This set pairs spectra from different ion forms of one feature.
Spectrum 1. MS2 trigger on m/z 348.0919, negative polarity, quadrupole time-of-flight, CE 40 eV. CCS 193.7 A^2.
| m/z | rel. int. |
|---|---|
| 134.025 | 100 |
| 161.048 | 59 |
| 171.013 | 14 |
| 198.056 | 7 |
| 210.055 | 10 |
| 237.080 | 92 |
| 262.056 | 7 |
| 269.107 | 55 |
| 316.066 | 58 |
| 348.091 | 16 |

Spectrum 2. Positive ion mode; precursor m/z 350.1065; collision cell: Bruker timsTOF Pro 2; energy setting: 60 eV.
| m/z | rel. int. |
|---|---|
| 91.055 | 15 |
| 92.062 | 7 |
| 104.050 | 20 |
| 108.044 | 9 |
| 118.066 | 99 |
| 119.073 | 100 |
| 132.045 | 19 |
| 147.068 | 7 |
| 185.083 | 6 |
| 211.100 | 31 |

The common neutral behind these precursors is 349.0992 from 348.0919 as [M-H]-, 349.0992 from 350.1065 as [M+H]+.
Which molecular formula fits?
C17H19NO5S
Which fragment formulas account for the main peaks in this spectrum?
from the [M-H]- precursor, 316.066 C16H14NO4S-; 269.107 C16H15NO3-; 171.013 C7H7O3S-; 161.048 C9H7NO2-; 134.025 C7H4NO2-
Structure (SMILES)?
c1(S(C)(=O)=O)ccc(Oc2ccc(NC(=O)C(C)OC)cc2)cc1
